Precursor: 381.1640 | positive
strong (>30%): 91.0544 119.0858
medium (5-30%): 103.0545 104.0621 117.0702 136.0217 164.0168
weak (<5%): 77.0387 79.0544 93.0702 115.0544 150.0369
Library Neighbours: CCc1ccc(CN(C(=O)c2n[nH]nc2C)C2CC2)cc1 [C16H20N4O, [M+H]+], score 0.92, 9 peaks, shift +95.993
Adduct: [M+H]+
Candidate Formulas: C17H27F3N2S2 (-0.1 ppm), C22H24N2O2S (+2.3 ppm), C12H22F2N8O2S (+3.4 ppm); 104 CHNOPSFCl formulas within 10 ppm
Formula: C22H24N2O2S
Fragments: 136.0217 C7H6NS+, 119.0858 C9H11+, 91.0544 C7H7+
Diagnostic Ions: 91.0544 = benzyl/tropylium; 77.0387 = phenyl
Name: N-cyclopropyl-N-[(3,4-dimethylphenyl)methyl]-2-(3-oxo-3,4-dihydro-2H-1,4-benzothiazin-2-yl)acetamide
Smiles: Cc1ccc(CN(C(=O)CC2Sc3ccccc3NC2=O)C2CC2)cc1C
Instrument: Bruker timsTOF Pro 2
Collision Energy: 60 eV
Ccs: 194.2
